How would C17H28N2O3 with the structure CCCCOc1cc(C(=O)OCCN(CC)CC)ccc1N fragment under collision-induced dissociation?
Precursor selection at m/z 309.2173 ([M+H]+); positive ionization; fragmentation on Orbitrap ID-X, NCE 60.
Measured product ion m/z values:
136.0392 999
100.1118 589
72.0805 258
192.1021 241
44.0494 169
108.0442 142
80.0492 87
180.0658 47
